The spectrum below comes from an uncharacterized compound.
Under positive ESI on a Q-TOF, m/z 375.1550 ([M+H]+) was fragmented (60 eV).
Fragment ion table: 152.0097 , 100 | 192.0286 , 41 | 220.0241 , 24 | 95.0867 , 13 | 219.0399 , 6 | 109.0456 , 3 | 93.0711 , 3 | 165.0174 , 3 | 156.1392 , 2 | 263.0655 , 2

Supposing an [M+H]+ ion, M works out to 375.1550 - 1.0073 = 374.1477 Da.
Formula: C20H23FN2O2S, +3.5 ppm, RDBE 10 (one of 104 candidates at 10 ppm).
Assigned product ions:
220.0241 C11H7FNOS+, loss of C9H17NO
219.0399 C11H8FN2S+, loss of C9H16O2
192.0286 C10H7FNS+, loss of C10H17NO2
109.0456 C7H6F+, loss of C13H18N2O2S; fluorobenzyl
95.0867 C7H11+, loss of C13H13FN2O2S
Annotation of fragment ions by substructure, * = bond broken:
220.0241 *C(=O)Cc1nc(-c2ccc(F)cc2)cs1
192.0286 *Cc1nc(-c2ccc(F)cc2)cs1
95.0867 *CC1(*)CCCCC1
Note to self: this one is O=C(Cc1nc(-c2ccc(F)cc2)cs1)N1CCOC2(CCCCC2)C1, C20H23FN2O2S.
